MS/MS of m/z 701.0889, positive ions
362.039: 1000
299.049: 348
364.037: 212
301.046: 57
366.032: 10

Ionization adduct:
[2M+Na]+
Exact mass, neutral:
339.0496
Elemental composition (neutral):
C16H15ClFNO2S
Instrument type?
Bruker timsTOF Pro 2
Energy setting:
stepped 20/40/60 eV
CCS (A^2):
234.9
